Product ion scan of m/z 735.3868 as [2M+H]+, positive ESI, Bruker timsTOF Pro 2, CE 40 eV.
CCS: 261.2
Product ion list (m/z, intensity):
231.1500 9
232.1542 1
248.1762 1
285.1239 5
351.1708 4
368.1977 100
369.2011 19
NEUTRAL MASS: 367.1896
FORMULA: C21H25N3O3
SMILES: CNC1CCN(C(=O)c2cccc(COc3ccccc3C(N)=O)c2)CC1
NAME: 2-({3-[4-(methylamino)piperidine-1-carbonyl]phenyl}methoxy)benzamide
